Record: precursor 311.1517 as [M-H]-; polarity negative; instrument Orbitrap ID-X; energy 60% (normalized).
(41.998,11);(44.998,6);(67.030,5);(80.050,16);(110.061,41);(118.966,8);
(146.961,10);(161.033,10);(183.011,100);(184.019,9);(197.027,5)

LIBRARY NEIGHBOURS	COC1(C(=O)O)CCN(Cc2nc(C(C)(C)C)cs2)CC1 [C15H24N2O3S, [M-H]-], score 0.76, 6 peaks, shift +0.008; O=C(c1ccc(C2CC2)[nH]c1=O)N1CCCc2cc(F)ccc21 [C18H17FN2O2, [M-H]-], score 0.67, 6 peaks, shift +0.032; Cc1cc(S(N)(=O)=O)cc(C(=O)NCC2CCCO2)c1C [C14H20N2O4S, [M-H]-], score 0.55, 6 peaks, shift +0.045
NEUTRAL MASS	312.1586
FORMULA	C17H20N4O2
PRECURSOR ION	C17H19N4O2-
